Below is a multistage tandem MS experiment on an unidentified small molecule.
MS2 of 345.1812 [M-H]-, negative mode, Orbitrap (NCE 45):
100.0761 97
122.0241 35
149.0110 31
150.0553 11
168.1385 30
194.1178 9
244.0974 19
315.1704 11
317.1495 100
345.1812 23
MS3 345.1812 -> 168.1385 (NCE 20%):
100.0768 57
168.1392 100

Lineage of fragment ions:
C19H25N2O4- -(C9H7NO3)-> C10H18NO-
formula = C19H26N2O4
smiles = O1CCOc2ccc(NC(=O)C3CCN(C(=O)C(C)(C)C)CC3)cc21
